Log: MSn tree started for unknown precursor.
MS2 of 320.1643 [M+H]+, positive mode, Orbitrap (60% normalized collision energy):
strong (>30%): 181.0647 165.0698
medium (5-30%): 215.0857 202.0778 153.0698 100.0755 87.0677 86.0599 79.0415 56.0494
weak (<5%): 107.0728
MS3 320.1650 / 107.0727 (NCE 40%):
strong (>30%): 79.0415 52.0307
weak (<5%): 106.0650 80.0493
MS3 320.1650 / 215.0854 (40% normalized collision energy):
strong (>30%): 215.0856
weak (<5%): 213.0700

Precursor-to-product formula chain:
C21H22NO2+, minus C14H13O2 gives C7H9N+
C21H22NO2+, minus C4H11NO2 gives C17H11+
{"formula": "C21H21NO2", "smiles": "OC1(CC#CCN2CCOCC2)c2ccccc2-c2ccccc21"}
